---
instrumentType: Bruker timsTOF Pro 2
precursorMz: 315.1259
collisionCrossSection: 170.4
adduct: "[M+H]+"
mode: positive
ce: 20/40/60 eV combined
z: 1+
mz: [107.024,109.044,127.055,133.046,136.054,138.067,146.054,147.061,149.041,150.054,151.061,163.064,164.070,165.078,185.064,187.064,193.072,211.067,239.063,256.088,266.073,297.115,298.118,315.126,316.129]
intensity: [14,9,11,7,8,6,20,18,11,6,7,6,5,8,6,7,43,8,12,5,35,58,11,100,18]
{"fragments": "297.115 C16H14FN4O+; 266.073 C15H9FN3O+; 193.072 C8H9N4O2+; 165.078 C7H9N4O+; 149.041 C9H6FO+; 147.061 C10H8F+; 146.054 C10H7F+; 109.044 C7H6F+", "diagnostic_ions": "109.044 = fluorobenzyl", "formula": "C16H15FN4O2", "rdbe": "11", "smiles": "Cc1noc2ncnc(N3CC(O)CC3c3ccc(F)cc3)c12", "name": "5-(4-fluorophenyl)-1-{3-methyl-[1,2]oxazolo[5,4-d]pyrimidin-4-yl}pyrrolidin-3-ol"}
